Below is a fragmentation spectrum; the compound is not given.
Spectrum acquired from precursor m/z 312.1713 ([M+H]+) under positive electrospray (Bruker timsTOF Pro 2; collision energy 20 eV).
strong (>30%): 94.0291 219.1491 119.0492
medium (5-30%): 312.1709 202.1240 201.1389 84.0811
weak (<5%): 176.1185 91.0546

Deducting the [M+H]+ adduct from the precursor gives 312.1713 - 1.0073 = 311.1640 Da.
Mass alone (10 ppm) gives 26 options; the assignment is C18H21N3O2, error +2.1 ppm, RDBE 10.
Which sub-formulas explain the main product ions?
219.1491 C13H19N2O+, loss of C5H3NO
202.1240 C13H16NO+, loss of C5H6N2O
201.1389 C13H17N2+, loss of C5H5NO2
176.1185 C10H14N3+, loss of C8H8O2
119.0492 C8H7O+, loss of C10H15N3O
94.0291 C5H4NO+, loss of C13H18N2O
84.0811 C5H10N+, loss of C13H12N2O2; tetrahydropyridinium (piperidine type)
Fragment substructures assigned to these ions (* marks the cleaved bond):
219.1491 *NC1CCN(C(=O)c2ccc(C)cc2)CC1
202.1240 *C1CCN(C(=O)c2ccc(C)cc2)CC1
119.0492 *C(=O)c1ccc(C)cc1
94.0291 *C(=O)c1cc[nH]c1
The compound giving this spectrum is N-[1-(4-methylbenzoyl)piperidin-4-yl]-1H-pyrrole-3-carboxamide, C18H21N3O2, SMILES Cc1ccc(C(=O)N2CCC(NC(=O)c3cc[nH]c3)CC2)cc1.
